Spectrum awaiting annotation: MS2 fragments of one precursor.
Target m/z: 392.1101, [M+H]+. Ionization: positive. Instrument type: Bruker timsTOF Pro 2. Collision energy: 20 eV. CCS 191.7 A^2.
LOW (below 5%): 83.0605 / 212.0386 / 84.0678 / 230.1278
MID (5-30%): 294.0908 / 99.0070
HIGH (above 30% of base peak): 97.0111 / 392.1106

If [M+H]+ is correct, the neutral compound is 392.1101 - 1.0073 = 391.1028 Da.
Entry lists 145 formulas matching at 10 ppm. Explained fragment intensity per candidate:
C10H14F5N7O4 +0.2 ppm, 100%
C16H15F2N7OS +0.4 ppm, 100%
C12H20F3N3O6S +0.9 ppm, 100%
C18H21N3O3S2 +1.0 ppm, 100%
C15H17ClF3N5O2 +1.4 ppm, 100%
Fragments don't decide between C18H21N3O3S2 and C10H14F5N7O4 here. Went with C18H21N3O3S2 (+1.0 ppm, RDBE 10).
Fragment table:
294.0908 C13H16N3O3S+, loss of C5H6S
97.0111 C5H5S+, loss of C13H17N3O3S
Here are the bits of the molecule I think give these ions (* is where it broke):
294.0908 *N1CCN(S(=O)(=O)c2ccc3c(c2)C(=O)NCC3)CC1
97.0111 *Cc1cccs1
Hence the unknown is O=C1NCCc2ccc(S(=O)(=O)N3CCN(Cc4cccs4)CC3)cc21, corresponding to C18H21N3O3S2.
